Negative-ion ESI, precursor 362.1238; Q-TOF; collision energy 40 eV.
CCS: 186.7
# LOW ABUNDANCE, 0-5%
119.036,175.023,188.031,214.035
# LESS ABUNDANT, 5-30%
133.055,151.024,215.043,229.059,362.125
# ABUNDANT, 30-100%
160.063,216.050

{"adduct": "[M-H]-", "neutral_mass": "363.1307", "candidate_formulas": "C17H16F3N5O (+1.1 ppm), C16H23F2NO4S (-1.4 ppm), C11H27ClFN5OS2 (-5.2 ppm), C11H21ClF3N5O3 (+7.1 ppm); 84 CHNOPSFCl formulas within 10 ppm", "formula": "C17H16F3N5O", "fragments": "216.050 C7H5F3N5-, 160.063 C7H6N5-", "smiles": "Cc1cc(NCC2CCOc3ccccc32)n2nc(C(F)(F)F)nc2n1"}
